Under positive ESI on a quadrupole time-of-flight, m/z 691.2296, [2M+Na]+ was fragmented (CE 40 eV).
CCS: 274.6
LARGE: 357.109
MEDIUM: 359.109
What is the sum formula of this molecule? C16H19ClN4O2
